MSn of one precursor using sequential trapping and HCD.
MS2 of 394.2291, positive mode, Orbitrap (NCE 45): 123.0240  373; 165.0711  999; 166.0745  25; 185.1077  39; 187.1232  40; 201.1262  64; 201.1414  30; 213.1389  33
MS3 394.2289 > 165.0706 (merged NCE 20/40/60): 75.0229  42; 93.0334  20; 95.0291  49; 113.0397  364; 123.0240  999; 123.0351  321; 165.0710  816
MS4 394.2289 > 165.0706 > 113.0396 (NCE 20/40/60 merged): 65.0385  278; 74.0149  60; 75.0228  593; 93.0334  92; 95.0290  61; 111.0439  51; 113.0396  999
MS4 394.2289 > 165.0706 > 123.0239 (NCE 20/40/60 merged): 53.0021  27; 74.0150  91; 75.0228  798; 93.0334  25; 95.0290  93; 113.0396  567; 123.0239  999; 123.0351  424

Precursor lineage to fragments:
C24H29FN3O+ -(C14H19N3)-> C10H10FO+ -(C4H4)-> C6H6FO+
C24H29FN3O+ -(C14H19N3)-> C10H10FO+ -(C3H6)-> C7H4FO+
1. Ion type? [M+H]+
2. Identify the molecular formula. C24H28FN3O
3. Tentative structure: C1CN(C)c2cccc3c2N1C1CCN(CCCC(=O)c2ccc(F)cc2)CC31
4. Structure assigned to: lumateperone
